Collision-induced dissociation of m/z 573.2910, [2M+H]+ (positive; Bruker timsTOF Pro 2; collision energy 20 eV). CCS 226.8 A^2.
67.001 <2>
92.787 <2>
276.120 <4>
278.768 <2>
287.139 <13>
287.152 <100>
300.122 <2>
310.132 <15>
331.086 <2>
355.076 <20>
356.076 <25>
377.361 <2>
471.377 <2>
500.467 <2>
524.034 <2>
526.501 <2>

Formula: C15H18N4O2
Smiles: n1nc(C2CC2)oc1CN(C)Cc1cccc(C(N)=O)c1
